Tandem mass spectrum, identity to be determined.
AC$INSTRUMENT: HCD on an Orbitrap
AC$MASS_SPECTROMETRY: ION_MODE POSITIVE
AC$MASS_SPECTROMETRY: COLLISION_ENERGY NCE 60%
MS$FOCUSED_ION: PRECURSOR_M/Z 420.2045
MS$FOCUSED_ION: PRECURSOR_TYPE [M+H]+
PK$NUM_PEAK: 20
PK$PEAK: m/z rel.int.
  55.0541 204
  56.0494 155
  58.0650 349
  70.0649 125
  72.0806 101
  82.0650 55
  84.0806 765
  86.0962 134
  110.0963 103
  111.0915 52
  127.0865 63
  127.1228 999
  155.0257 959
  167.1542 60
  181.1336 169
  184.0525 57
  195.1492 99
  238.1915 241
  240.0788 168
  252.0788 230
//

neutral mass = 419.1976
precursor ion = C22H31ClN3O3+
fragments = 252.0788 C13H15ClNO2+, 238.1915 C13H24N3O+, 181.1336 C10H17N2O+, 155.0257 C8H8ClO+, 127.1228 C7H15N2+, 84.0806 C5H10N+, 58.0650 C3H8N+, 55.0541 C4H7+
diagnostic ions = 70.0649 = pyrrolinium (proline/pyrrolidine immonium)
formula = C22H30ClN3O3
rdbe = 9
groups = amide; lactam; methoxy; tertiary amine; benzene ring; aryl chloride
smiles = COc1ccc(CC(=O)N2CCCN(C3CCN(CC4CC4)C3=O)CC2)cc1Cl
name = 3-{4-[2-(3-CHLORO-4-METHOXYPHENYL)ACETYL]-1,4-DIAZEPAN-1-YL}-1-(CYCLOPROPYLMETHYL)PYRROLIDIN-2-ONE
